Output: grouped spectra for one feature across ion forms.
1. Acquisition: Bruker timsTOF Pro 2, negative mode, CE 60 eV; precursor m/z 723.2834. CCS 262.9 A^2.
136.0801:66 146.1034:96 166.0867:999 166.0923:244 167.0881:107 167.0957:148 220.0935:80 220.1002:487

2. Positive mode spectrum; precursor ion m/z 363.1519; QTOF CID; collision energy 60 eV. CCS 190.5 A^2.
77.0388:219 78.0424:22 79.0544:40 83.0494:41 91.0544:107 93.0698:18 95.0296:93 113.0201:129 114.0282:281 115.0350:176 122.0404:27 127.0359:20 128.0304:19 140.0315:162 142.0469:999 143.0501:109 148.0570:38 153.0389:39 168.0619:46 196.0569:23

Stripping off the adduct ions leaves 362.1453 from 723.2834 as [2M-H]-; 362.1446 from 363.1519 as [M+H]+.
Assigned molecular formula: C19H20F2N2O3
Annotated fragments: from the [2M-H]- precursor, 166.0867 C9H12NO2-
Write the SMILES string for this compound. C(#C)C(NC(=O)C1CC(=O)N(c2ccc(F)c(F)c2)C1)C1CCOCC1
